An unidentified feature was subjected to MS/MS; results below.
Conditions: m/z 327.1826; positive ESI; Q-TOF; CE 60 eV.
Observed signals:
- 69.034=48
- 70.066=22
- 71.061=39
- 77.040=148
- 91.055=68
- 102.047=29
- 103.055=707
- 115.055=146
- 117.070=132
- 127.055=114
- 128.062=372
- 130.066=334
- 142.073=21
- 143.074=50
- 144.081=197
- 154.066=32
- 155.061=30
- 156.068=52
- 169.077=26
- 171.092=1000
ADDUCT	[M+H]+
NEUTRAL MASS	326.1743
PRECURSOR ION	C18H23N4O2+
FRAGMENTS	171.092 C11H11N2+; 156.068 C10H8N2+; 77.040 C6H5+; 71.061 C3H7N2+; 69.034 C4H5O+
DIAGNOSTIC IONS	77.040 = phenyl
FORMULA	C18H22N4O2
RDBE	10
SMILES	Cc1nn(CC(=O)N2CCNC(=O)CC2C)cc1-c1ccccc1
